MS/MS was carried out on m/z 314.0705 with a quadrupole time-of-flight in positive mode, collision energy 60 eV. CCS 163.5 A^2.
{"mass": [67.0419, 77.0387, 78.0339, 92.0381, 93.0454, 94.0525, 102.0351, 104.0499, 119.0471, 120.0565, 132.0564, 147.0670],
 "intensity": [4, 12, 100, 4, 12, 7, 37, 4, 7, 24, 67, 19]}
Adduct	[M+H]+
Neutral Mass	313.0633
Precursor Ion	C14H12N5O2S+
Fragments	147.0670 C7H7N4+, 132.0564 C7H6N3+, 120.0565 C6H6N3+, 104.0499 C7H6N+, 102.0351 C7H4N+, 77.0387 C6H5+
Diagnostic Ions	77.0387 = phenyl
Formula	C14H11N5O2S
Rdbe	12
Groups	nitrile, sulfonamide, benzene ring, pyridine
Smiles	N#Cc1ccccc1S(=O)(=O)NCc1nnc2ccccn12
